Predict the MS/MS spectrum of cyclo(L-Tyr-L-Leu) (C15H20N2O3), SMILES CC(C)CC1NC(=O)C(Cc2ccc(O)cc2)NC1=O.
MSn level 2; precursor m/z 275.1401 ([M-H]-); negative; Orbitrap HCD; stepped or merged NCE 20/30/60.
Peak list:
41.9982;16, 83.0249;3, 84.0090;3, 112.0278;9, 155.0818;5, 169.0974;100, 275.1391;39
